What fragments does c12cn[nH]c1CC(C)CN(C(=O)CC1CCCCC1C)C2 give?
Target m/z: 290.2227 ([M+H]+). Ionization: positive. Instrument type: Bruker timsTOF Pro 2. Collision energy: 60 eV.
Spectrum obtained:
Large (30-100%) at m/z 81.0449 [C4H5N2+] 123.0920 [C7H11N2+].
Medium (5-30%) at m/z 95.0608 [C5H7N2+] 95.0859 [C7H11+] 109.0766 [C6H9N2+] 135.0925 [C8H11N2+].
Small (0-5%) at m/z 77.0390 [C6H5+] 79.0541 [C6H7+] 80.0495 [C5H6N+] 91.0545 [C7H7+] 93.0581 [C6H7N+] 93.0703 [C7H9+] 94.0651 [C6H8N+] 97.1011 [C7H13+] 108.0813 [C7H10N+] 119.0605 [C7H7N2+] 120.0693 [C7H8N2+] 121.0769 [C7H9N2+].
CCS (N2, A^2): 172.0
